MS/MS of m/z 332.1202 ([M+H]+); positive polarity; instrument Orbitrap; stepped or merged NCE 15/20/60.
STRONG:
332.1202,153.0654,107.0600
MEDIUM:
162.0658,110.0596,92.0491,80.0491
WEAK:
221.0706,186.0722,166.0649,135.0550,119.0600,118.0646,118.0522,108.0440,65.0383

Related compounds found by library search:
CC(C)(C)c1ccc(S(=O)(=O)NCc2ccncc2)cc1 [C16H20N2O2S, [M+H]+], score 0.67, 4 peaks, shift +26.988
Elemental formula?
C17H15F2N3O2
Enter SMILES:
CC(NC(=O)c1ccc2cncn2c1)c1cccc(OC(F)F)c1
